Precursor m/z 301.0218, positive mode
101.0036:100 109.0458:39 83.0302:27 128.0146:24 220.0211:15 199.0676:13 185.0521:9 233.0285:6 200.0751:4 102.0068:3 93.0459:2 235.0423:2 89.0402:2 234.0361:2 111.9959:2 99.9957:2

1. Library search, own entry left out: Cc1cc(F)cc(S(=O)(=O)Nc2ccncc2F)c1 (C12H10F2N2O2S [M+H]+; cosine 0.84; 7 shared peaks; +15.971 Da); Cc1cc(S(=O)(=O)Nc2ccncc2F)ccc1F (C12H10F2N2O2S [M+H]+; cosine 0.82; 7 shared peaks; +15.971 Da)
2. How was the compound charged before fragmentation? [M+H]+
3. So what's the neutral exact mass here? 300.0136
4. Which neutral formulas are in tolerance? C7H13ClF3O5P (+1.3 ppm), C12H7ClF6 (+1.6 ppm), C12H10ClFN2O2S (+3.2 ppm); 78 CHNOPSFCl formulas within 10 ppm
5. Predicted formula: C12H10ClFN2O2S
6. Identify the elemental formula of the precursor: C12H11ClFN2O2S+
7. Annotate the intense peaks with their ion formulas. 109.0458 C7H6F+
8. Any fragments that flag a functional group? 109.0458 = fluorobenzyl
9. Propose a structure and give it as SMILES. Cc1cc(S(=O)(=O)Nc2ccc(Cl)cn2)ccc1F
10. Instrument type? Bruker timsTOF Pro 2
11. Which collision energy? 60 eV
12. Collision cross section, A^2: 164.5
